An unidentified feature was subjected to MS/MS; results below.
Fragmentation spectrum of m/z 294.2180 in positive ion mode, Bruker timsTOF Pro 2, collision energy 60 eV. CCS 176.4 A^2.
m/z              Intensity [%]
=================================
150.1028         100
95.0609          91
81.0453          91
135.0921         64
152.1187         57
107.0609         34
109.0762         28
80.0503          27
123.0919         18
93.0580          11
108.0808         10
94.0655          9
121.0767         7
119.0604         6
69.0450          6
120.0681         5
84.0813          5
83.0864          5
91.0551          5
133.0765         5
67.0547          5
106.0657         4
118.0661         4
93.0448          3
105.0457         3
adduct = [M+H]+
neutral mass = 293.2103
precursor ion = C16H28N3O2+
fragments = 152.1187 C8H14N3+; 150.1028 C8H12N3+; 135.0921 C8H11N2+; 109.0762 C6H9N2+; 107.0609 C6H7N2+; 95.0609 C5H7N2+; 81.0453 C4H5N2+; 80.0503 C5H6N+
formula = C16H27N3O2
rdbe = 5
groups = amide, alcohol, piperidine, pyrazole
smiles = CC(C)(C)CC(O)CC(=O)N1CCC(c2ccn[nH]2)CC1
